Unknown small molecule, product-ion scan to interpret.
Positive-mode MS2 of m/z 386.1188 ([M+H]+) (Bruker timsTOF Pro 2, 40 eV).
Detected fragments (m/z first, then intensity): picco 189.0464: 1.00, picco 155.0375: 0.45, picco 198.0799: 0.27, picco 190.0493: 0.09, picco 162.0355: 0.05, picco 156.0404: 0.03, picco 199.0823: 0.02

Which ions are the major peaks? 155.0375 C7H8ClN2+. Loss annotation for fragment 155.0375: C12H10FN3O. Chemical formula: C19H17ClFN5O. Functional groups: amide, benzene ring, pyridine, piperazine, pyrazole, aryl fluoride, aryl chloride. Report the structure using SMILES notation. O=C(c1c[nH]nc1-c1ccccc1F)N1CCN(c2ncccc2Cl)CC1.
